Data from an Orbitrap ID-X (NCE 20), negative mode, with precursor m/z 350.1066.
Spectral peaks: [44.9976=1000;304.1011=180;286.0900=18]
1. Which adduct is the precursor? [M+HCOO]-
2. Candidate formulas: C16H19NO3S (-0.5 ppm), C11H20ClN5OS (+2.3 ppm), C11H19F4NO2S (+3.7 ppm); 20 CHNOPSFCl formulas within 5 ppm
3. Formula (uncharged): C16H19NO3S
4. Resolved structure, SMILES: Cc1cc(C(=O)NCC2(O)CCCc3sccc32)c(C)o1
